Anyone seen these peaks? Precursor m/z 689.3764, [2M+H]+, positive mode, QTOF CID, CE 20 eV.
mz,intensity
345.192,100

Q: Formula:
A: C18H24N4O3
Q: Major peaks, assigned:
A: 345.192 C18H25N4O3+
